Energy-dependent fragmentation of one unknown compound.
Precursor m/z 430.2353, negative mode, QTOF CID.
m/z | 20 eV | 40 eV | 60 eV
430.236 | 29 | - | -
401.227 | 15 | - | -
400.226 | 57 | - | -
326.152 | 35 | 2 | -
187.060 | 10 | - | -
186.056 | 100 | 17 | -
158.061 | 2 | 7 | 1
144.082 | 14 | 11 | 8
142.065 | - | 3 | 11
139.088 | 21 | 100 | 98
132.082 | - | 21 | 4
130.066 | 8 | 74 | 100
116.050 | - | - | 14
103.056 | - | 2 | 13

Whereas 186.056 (C11H8NO2-) is the most intense fragment under gentle conditions, 130.066 (C9H8N-) prevails under harsh ones.
1. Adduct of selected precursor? [M-H]-
2. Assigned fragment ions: 400.226 C22H30N3O4-; 326.152 C18H20N3O3-; 186.056 C11H8NO2-; 144.082 C10H10N-; 142.065 C10H8N-; 139.088 C7H11N2O-; 132.082 C9H10N-; 130.066 C9H8N-
3. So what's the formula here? C23H33N3O5
4. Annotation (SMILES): C1Cc2ccccc2C(CO)N1C(=O)C(=O)NCC1CCCCN1C(=O)OC(C)(C)C
